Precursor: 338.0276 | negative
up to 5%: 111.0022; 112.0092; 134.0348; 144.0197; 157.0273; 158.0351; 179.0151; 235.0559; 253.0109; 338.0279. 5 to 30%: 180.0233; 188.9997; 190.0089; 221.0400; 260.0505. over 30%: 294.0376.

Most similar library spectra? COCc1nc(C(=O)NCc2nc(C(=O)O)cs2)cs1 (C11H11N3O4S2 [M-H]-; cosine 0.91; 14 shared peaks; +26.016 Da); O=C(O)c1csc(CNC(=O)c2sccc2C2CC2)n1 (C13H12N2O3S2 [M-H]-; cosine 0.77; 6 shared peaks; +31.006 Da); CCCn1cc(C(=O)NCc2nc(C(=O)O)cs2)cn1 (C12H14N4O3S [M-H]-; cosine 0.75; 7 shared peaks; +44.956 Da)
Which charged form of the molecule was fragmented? [M-H]-
MONOISOTOPIC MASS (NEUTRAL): 339.0347
Give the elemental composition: C13H13N3O4S2
Functional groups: carboxylic acid; amide; thiazole
Which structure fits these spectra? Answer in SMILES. O=C(O)c1csc(CNC(=O)c2csc(C3CCCO3)n2)n1
Instrument: Bruker timsTOF Pro 2
Energy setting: stepped 20/40/60 eV
Collision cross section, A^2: 249.2
